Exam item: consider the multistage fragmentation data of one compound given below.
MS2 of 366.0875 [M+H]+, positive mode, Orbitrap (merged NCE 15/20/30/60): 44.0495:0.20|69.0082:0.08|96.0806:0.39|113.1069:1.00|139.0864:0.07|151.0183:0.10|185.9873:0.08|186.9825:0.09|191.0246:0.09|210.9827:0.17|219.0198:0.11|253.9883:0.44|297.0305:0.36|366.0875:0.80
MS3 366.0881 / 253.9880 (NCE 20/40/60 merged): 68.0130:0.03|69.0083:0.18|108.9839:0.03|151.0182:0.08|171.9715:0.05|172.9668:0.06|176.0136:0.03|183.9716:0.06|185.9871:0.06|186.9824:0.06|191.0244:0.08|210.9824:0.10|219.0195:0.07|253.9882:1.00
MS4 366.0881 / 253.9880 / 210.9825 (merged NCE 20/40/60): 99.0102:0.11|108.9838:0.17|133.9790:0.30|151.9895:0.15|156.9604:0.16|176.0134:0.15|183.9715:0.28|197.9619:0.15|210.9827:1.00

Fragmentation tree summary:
C16H18Cl2N5O+, minus C6H12N2 gives C10H6Cl2N3O+, minus CHNO gives C9H5Cl2N2+
{"formula": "C16H17Cl2N5O", "smiles": "O=C(NCCN1CC=CC1)Nc1ccn(-c2ccc(Cl)cc2Cl)n1"}
